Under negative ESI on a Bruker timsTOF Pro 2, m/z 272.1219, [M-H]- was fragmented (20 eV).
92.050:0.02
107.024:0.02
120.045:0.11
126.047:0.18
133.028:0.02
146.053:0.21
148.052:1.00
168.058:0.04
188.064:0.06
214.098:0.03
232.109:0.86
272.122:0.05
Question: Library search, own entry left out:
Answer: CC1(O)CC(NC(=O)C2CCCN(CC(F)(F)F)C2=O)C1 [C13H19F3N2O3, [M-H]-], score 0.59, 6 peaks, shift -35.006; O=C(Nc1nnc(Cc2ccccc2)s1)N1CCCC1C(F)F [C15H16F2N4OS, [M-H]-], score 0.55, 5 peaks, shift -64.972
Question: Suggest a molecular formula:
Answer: C12H17F2N3O2
Question: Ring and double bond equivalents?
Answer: 5
Question: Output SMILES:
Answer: Cc1[nH]nc(C(F)F)c1NC(=O)CC1(O)CCCC1
